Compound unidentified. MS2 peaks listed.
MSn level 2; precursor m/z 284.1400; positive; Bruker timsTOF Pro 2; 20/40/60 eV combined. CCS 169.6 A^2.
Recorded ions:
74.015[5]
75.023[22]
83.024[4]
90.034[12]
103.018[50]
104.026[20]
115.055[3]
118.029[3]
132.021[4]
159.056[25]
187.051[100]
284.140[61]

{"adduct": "[M+H]+", "formula": "C16H17N3O2", "smiles": "C=CCN(CC=C)C(=O)c1ccc(-c2nc(C)no2)cc1"}
